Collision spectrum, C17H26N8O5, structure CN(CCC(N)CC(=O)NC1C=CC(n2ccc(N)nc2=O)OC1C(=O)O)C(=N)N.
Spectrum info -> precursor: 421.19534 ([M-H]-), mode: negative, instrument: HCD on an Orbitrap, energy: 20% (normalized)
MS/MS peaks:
72.99242 9 C2HO3-
96.04475 7 C5H6NO-
110.03526 70 C4H4N3O-
147.05539 16
148.05064 8
187.11897 13
190.06123 13 C9H8N3O2-
210.13495 32
222.13487 8
224.13925 22 C11H18N3O2-
228.14533 33 C9H18N5O2-
240.14548 13 C10H18N5O2-
266.16092 62 C12H20N5O2-
292.17670 7 C14H22N5O2-
310.15097 61 C13H20N5O4-
316.18829 16 C15H22N7O-
334.19849 37 C15H24N7O2-
335.18256 36 C15H23N6O3-
377.20438 28 C16H25N8O3-
421.19476 100 C17H25N8O5-
